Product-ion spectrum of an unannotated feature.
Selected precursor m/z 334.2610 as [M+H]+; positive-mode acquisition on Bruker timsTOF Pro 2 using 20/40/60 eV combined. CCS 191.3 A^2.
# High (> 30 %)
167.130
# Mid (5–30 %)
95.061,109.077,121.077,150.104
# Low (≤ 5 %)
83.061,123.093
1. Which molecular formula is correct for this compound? C18H31N5O
2. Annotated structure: Cn1cnc(C2CN(C(=O)NC3CCC(C)(CC)CC3)CC2N)c1
